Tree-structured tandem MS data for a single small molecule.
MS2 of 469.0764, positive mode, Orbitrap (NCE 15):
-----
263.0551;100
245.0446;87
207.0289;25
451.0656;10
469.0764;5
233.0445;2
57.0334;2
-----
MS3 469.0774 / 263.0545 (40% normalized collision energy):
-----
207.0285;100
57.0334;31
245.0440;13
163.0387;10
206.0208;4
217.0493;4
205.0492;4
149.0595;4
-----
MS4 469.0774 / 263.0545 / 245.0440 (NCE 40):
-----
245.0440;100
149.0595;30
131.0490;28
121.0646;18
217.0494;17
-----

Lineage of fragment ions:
C23H17O11+, minus C10H6O5 gives C13H11O6+, minus H2O gives C13H9O5+
{"adduct": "[M+H]+", "formula": "C23H16O11", "name": "cromolyn", "smiles": "O=C(O)c1cc(=O)c2c(OCC(O)COc3cccc4oc(C(=O)O)cc(=O)c34)cccc2o1"}
